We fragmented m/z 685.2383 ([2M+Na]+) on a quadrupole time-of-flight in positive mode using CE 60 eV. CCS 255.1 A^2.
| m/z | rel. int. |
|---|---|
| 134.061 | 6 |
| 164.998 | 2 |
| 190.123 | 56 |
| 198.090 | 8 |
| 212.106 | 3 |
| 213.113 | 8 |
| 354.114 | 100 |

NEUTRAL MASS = 331.1242
FORMULA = C18H21NO3S
FRAGMENTS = 354.114 C18H21NNaO3S+, 198.090 C11H13NNaO+, 190.123 C12H16NO+, 134.061 C8H8NO+
SMILES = CC(C)CNC(=O)c1ccccc1CS(=O)(=O)c1ccccc1
